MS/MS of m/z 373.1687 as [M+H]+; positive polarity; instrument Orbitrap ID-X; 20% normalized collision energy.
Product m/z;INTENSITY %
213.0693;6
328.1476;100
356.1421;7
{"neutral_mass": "372.1620", "formula": "C19H24N4O2S", "groups": "amide, benzene ring, piperidine, thiazole", "smiles": "c1ccc(C(C)C(NC(=O)c2csc(N3CCCCC3)n2)C(N)=O)cc1"}
